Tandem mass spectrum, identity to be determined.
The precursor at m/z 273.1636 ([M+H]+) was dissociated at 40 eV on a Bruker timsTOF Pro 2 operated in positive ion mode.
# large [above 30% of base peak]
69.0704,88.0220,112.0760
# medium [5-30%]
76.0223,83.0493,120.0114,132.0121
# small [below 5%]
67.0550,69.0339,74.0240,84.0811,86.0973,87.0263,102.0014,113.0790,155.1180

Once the [M+H]+ adduct is accounted for, M = 273.1636 - 1.0073 = 272.1563 Da.
Formula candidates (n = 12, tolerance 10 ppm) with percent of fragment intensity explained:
C11H18F2N6 +0.8 ppm, 70%
C13H24N2O2S +1.7 ppm, 98%
C13H21FN2O3 +9.9 ppm, 64%
A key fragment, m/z 88.0220, matches C3H6NS+ derived from C13H24N2O2S and has no counterpart in C11H18F2N6.
The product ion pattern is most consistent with C13H24N2O2S (mass error +1.7 ppm, RDBE 3).
So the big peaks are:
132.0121 C4H6NO2S+, loss of C9H19N
112.0760 C6H10NO+, loss of C7H15NOS
88.0220 C3H6NS+, loss of C10H19NO2
83.0493 C5H7O+, loss of C8H18N2OS
69.0704 C5H9+, loss of C8H16N2O2S
Structural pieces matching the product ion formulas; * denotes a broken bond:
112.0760 *C(=O)N1CCC(C)C1
Spectrum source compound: CC1CCN(C(=O)N2CCS(=O)C(C)(C)CC2)C1, C13H24N2O2S.
